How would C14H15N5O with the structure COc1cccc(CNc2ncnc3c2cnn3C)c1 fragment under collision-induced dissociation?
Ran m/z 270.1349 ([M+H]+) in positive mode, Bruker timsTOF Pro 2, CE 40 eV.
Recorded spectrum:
{(121.065, 999) (91.054, 418) (77.039, 111) (106.041, 56)}
Collision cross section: 161.0
